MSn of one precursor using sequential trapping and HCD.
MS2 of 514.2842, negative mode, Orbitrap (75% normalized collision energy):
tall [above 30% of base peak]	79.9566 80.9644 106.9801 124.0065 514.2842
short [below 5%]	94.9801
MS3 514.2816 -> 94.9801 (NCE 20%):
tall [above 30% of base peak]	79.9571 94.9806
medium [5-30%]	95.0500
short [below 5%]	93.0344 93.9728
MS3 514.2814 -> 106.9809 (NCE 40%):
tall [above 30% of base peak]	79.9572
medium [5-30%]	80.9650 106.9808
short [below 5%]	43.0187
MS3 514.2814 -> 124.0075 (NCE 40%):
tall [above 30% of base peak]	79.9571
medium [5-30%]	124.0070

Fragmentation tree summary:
C26H44NO7S- -(C25H41NO4)-> CH3O3S-
C26H44NO7S- -(C24H41NO4)-> C2H3O3S-
C26H44NO7S- -(C24H38O4)-> C2H6NO3S-
- Name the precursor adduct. [M-H]-
- Formula: C26H45NO7S
- Compound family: Steroids and steroid derivatives
- npclassifier: Terpenoids; Steroids
- Name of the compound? Taurocholic acid
- Give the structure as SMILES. CC(CCC(=O)NCCS(=O)(=O)O)C1CCC2C3C(O)CC4CC(O)CCC4(C)C3CC(O)C12C
